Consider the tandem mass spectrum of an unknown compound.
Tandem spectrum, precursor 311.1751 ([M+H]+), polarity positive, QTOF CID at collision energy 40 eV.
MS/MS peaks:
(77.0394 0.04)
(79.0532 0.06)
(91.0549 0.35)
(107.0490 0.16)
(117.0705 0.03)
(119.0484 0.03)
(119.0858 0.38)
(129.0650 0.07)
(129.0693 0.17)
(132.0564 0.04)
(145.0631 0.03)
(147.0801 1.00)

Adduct [M+H]+ -> M = 311.1751 - 1.0073 = 310.1678 Da
Formula: C19H22N2O2, -1.0 ppm, RDBE 10 (one of 26 candidates at 10 ppm).
Candidate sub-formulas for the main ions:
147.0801 C10H11O+, loss of C9H12N2O
132.0564 C9H8O+, loss of C10H15N2O
129.0693 C10H9+, loss of C9H14N2O2
119.0858 C9H11+, loss of C10H12N2O2
107.0490 C7H7O+, loss of C12H16N2O; hydroxybenzyl
91.0549 C7H7+, loss of C12H16N2O2; benzyl/tropylium
79.0532 C6H7+, loss of C13H16N2O2
Explained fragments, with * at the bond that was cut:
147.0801 *Cc1ccc(OCC=C)cc1
132.0564 *c1ccc(OCC=C)cc1
79.0532 *c1ccccc1
Verdict: C=CCOc1ccc(CN(C)C(C(N)=O)c2ccccc2)cc1 (formula C19H22N2O2).
